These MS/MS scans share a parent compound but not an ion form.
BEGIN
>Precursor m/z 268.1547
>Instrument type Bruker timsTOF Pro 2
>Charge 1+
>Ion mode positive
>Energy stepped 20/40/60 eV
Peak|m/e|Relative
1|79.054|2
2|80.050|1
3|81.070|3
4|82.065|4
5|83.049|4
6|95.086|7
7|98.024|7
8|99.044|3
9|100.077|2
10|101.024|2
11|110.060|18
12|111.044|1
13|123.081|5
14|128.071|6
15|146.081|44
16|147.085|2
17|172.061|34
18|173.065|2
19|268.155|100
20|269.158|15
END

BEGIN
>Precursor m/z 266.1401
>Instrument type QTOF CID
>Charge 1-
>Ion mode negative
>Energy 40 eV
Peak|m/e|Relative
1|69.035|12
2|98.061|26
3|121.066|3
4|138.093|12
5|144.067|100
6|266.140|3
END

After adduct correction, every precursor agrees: 267.1474 from 268.1547 as [M+H]+, 267.1474 from 266.1401 as [M-H]-.
Q: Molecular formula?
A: C14H21NO4
Q: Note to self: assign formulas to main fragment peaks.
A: from the [M-H]- precursor, 144.067 C6H10NO3-, 138.093 C8H12NO-, 98.061 C5H8NO-, 69.035 C4H5O-
Q: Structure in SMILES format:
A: C1CCCC=C1CC(=O)N1CCC(O)(C(=O)O)CC1
